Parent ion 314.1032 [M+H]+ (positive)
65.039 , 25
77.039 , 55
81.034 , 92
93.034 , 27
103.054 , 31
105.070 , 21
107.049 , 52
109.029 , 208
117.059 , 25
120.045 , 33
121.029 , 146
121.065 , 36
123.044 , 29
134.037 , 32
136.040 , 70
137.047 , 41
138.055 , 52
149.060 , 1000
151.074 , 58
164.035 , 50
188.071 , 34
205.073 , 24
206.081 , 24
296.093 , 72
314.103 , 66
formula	C17H15NO5
neutral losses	H2O (water) to 296.093
diagnostic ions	77.039 = phenyl
smiles	CC1Oc2ccccc2OC1C(=O)Nc1cccc(C(=O)O)c1
instrument	Bruker timsTOF Pro 2
collision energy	20/40/60 eV combined
ccs	173.5
